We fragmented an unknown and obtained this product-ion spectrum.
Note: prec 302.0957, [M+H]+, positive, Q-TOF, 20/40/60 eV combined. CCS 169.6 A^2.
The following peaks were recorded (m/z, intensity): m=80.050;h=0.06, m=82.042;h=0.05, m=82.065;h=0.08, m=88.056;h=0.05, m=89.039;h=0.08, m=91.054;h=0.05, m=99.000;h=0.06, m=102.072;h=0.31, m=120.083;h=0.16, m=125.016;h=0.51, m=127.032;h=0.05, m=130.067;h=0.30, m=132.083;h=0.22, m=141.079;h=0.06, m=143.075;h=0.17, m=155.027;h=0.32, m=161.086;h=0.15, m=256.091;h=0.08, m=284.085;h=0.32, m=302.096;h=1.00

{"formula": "C14H17ClFNO3", "smiles": "Cc1cc(Cl)ccc1OCC(=O)N1CC(F)CC1CO"}
